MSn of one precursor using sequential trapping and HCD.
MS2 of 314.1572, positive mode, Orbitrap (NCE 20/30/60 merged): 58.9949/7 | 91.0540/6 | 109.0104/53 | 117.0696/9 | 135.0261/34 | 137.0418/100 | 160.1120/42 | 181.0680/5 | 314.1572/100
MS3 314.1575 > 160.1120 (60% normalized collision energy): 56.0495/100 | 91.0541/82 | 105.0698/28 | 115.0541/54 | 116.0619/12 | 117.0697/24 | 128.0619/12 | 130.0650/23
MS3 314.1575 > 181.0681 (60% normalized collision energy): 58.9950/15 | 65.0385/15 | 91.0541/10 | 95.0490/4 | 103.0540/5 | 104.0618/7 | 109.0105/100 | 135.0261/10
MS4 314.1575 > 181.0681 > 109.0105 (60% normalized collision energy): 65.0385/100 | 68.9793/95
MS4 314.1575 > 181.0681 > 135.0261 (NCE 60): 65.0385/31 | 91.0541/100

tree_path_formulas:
C19H24NOS+ -(C8H10OS)-> C11H14N+
C19H24NOS+ -(C9H11N)-> C10H13OS+ -(C4H8O)-> C6H5S+
C19H24NOS+ -(C9H11N)-> C10H13OS+ -(C2H6O)-> C8H7S+
{"adduct": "[M+H]+", "formula": "C19H23NOS", "smiles": "c1ccc(SCCOCCN2CCc3ccccc3C2)cc1", "name": "2-(3,4-dihydro-2(1H)-isoquinolinyl)ethyl 2-(phenylsulfanyl)ethyl ether"}
